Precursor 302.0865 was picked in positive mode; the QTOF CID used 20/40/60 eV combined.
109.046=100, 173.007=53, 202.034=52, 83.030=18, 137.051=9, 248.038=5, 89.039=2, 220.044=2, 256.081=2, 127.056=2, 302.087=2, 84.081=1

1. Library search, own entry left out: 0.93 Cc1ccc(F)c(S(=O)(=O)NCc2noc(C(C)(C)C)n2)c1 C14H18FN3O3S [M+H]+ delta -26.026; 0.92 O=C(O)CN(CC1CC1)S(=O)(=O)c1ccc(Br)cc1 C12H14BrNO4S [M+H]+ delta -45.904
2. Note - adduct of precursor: [M+H]+
3. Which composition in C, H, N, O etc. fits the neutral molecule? C13H16FNO4S
4. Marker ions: 109.046 = fluorobenzyl
5. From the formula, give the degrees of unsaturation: 6
6. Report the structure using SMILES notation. Cc1cc(S(=O)(=O)N(CC(=O)O)C2CCC2)ccc1F
